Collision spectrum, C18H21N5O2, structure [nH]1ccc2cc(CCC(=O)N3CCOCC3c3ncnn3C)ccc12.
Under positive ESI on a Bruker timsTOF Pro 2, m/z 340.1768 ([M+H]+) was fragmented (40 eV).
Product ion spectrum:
# High (> 30 %)
130.0658 [C9H8N+],84.0565 [C3H6N3+]
# Mid (5–30 %)
86.0610 [C4H8NO+]
# Low (≤ 5 %)
144.0811 [C10H10N+],172.0765 [C11H10NO+],169.1093 [C7H13N4O+]
